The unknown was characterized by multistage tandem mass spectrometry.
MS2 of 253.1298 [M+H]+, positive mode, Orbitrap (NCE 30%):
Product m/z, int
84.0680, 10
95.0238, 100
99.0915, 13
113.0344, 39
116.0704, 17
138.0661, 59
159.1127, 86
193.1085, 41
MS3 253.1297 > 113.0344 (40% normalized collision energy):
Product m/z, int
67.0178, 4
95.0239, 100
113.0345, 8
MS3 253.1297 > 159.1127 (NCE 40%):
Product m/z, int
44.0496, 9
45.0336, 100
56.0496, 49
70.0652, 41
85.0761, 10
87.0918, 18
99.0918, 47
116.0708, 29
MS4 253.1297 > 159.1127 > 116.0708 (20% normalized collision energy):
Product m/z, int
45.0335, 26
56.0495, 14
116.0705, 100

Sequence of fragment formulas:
C11H17N4O3+ -(C4H2N2O)-> C7H15N2O2+ -(C2H5N)-> C5H10NO2+
FORMULA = C11H16N4O3
SMILES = COCC(=O)N1CCN(C(=O)c2ccn[nH]2)CC1
